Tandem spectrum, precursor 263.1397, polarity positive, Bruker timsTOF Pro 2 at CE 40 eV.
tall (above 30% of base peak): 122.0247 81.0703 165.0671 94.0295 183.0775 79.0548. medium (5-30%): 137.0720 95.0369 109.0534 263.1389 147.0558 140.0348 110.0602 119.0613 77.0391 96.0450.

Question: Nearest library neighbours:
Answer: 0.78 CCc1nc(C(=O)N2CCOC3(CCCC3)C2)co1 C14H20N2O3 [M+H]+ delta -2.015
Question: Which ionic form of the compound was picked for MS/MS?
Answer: [M+H]+
Question: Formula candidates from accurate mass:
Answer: C14H18N2O3 (+2.6 ppm), C8H19N6O2P (+6.5 ppm), C12H15FN6 (-6.9 ppm); 13 CHNOPSFCl formulas within 10 ppm
Question: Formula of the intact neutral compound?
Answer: C14H18N2O3
Question: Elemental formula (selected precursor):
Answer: C14H19N2O3+
Question: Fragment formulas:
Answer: 183.0775 C8H11N2O3+; 165.0671 C8H9N2O2+; 122.0247 C6H4NO2+; 94.0295 C5H4NO+; 81.0703 C6H9+
Question: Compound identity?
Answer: 4-{9-oxa-6-azaspiro[4.5]decane-6-carbonyl}-1,2-dihydropyridin-2-one
Question: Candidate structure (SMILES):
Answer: O=C(c1cc[nH]c(=O)c1)N1CCOCC12CCCC2
